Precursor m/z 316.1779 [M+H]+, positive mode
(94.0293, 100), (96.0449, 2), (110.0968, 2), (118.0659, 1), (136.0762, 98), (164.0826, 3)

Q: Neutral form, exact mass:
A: 315.1695
Q: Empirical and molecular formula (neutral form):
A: C16H21N5O2
Q: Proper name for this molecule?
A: N-[1-(1-methyl-1H-pyrazol-4-yl)-2-oxopyrrolidin-3-yl]-1-(propan-2-yl)-1H-pyrrole-2-carboxamide
Q: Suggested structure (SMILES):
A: CC(C)n1cccc1C(=O)NC1CCN(c2cnn(C)c2)C1=O
Q: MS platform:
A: Bruker timsTOF Pro 2
Q: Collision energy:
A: 40 eV
Q: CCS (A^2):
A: 180.3
